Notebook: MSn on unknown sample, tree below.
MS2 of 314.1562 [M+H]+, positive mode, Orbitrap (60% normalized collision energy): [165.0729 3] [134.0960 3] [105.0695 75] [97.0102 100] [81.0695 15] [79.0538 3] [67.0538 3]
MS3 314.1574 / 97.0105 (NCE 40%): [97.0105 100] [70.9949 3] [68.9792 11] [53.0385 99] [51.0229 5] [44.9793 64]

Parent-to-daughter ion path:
C19H24NOS+, minus C14H19NO gives C5H5S+
Question: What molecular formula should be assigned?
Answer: C19H23NOS
Question: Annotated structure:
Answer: C1(CNC(=O)Cc2cccc(C)c2)(c2ccsc2)CCCC1
